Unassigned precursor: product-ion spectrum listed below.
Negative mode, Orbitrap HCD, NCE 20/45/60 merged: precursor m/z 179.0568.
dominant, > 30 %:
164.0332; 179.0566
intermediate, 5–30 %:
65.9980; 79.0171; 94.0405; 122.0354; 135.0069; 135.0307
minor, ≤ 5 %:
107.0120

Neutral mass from [M-H]-: 179.0568 + 1.0073 = 180.0641 Da.
My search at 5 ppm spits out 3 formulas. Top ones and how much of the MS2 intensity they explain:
C7H16OS2 -1.0 ppm, 0%
C7H8N4O2 -3.6 ppm, 100%
C6H12O6 +3.8 ppm, 0%
m/z 135.0069 is explained by C7H8N4O2 as C5HN3O2-; no subformula of C6H12O6 matches it.
Going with C7H8N4O2 here - most fragments fit it, -3.6 ppm off, RDBE 6.
MS2 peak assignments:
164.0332 C6H4N4O2-, loss of a methyl radical (CH3)
135.0307 C5H3N4O-, loss of C2H4O
135.0069 C5HN3O2-, loss of C2H6N
Biosynthesis-based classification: Alkaloids / Pseudoalkaloids / Purine alkaloids
It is theophylline, C7H8N4O2; SMILES string Cn1c(=O)c2[nH]cnc2n(C)c1=O.
